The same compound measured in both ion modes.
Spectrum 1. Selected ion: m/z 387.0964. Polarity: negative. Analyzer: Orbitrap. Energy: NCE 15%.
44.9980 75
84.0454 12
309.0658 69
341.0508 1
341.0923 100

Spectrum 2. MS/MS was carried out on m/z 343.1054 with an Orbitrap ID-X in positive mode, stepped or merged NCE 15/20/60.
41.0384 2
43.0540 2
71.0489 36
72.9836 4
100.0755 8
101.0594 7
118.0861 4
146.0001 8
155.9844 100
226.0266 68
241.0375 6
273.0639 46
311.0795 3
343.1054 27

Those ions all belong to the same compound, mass 342.0982 from 387.0964 as [M+HCOO]-; 342.0981 from 343.1054 as [M+H]+.
formula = C15H19ClN2O5
fragments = from the [M+H]+ precursor, 273.0639 C11H14ClN2O4+; 226.0266 C10H9ClNO3+; 155.9844 C6H3ClNO2+; 100.0755 C5H10NO+; 71.0489 C4H7O+
smiles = COC(=O)CCCNC(=O)c1cnc(OC2CCOC2)c(Cl)c1
